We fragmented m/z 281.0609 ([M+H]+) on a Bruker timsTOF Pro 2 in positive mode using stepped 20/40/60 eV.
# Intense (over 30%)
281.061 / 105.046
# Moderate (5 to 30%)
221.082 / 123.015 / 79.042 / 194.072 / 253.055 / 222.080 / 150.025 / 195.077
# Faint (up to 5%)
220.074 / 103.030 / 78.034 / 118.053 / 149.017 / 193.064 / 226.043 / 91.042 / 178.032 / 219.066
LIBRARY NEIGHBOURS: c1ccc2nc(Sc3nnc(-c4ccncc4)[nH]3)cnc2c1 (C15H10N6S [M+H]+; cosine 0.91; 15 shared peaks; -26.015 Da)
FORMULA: C13H8N6S
PRECURSOR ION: C13H9N6S+
FRAGMENTS: 105.046 C6H5N2+; 103.030 C6H3N2+; 79.042 C5H5N+
SMILES: N#Cc1ccc(Sc2nnc(-c3ccncc3)[nH]2)nc1
